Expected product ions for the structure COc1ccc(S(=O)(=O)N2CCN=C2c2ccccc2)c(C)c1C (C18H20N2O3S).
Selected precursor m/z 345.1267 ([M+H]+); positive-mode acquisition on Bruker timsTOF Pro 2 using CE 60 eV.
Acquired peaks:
30-100%: 77.039, 79.054, 91.054, 103.054, 105.070
5-30%: 65.039, 105.034, 115.055, 119.049, 120.057, 145.077, 151.076
0-5%: 104.049, 107.086, 117.058, 117.070
